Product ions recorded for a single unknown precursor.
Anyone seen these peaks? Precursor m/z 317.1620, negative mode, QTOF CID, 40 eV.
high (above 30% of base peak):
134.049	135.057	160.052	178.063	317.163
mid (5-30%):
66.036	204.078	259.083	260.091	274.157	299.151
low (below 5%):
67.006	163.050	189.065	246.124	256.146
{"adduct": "[M-H]-", "neutral_losses": "H2O (water) to 299.151; CHNO (isocyanic acid) to 274.157", "formula": "C16H22N4O3", "smiles": "C1CC1c1nc(C(=O)N2CCNC(=O)C2CC(C)C)cc(=O)[nH]1", "name": "2-cyclopropyl-6-[2-(2-methylpropyl)-3-oxopiperazine-1-carbonyl]-3,4-dihydropyrimidin-4-one"}
